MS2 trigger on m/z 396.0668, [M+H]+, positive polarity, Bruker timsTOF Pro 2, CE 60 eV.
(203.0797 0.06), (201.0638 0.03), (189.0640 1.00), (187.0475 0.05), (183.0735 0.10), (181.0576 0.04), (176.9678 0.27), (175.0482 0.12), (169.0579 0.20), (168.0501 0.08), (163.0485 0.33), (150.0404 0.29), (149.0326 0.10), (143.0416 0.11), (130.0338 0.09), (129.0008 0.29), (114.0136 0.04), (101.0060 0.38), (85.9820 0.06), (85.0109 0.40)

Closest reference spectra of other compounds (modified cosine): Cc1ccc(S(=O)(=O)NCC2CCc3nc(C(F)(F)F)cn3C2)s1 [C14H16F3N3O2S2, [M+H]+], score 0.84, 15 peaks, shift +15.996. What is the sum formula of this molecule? C14H16F3N3O3S2. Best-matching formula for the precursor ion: C14H17F3N3O3S2+. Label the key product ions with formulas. 189.0640 C8H8F3N2+, 176.9678 C5H5O3S2+, 175.0482 C7H6F3N2+, 163.0485 C6H6F3N2+, 143.0416 C6H5F2N2+, 129.0008 C5H5O2S+, 101.0060 C4H5OS+, 85.0109 C4H5S+. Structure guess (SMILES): COc1ccsc1S(=O)(=O)NCC1CCc2nc(C(F)(F)F)cn2C1.
